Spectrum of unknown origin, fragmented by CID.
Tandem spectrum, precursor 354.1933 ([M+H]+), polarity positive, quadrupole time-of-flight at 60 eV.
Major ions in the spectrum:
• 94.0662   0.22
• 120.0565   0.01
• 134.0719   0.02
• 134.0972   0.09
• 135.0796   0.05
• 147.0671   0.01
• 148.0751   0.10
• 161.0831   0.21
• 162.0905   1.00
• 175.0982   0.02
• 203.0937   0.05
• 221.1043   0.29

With [M+H]+ as the ion type, we get M = 354.1933 - 1.0073 = 353.1860.
Mass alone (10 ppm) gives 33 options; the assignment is C19H23N5O2, error +2.4 ppm, RDBE 11.
Explained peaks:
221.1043 C10H13N4O2+, loss of C9H11N
162.0905 C10H12NO+, loss of C9H12N4O
161.0831 C8H9N4+, loss of C11H15NO2
148.0751 C9H10NO+, loss of C10H14N4O
135.0796 C9H11O+, loss of C10H13N5O
134.0972 C9H12N+, loss of C10H12N4O2
94.0662 C6H8N+, loss of C13H16N4O2
Fragment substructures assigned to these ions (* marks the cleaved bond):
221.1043 *OC(=O)CCc1c(C)nc2ncnn2c1C
161.0831 *Cc1c(C)nc2ncnn2c1C
148.0751 *OC(C)(C)c1ccc(C)nc1
134.0972 *C(C)(C)c1ccc(C)nc1
Candidate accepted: Cc1ccc(C(C)(C)OC(=O)CCc2c(C)nc3ncnn3c2C)cn1, C19H23N5O2.
